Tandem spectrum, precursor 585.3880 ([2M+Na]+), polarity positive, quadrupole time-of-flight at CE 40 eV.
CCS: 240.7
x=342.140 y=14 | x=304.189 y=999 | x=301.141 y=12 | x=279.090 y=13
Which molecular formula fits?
C16H27NO3
What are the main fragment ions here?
304.189 C16H27NNaO3+
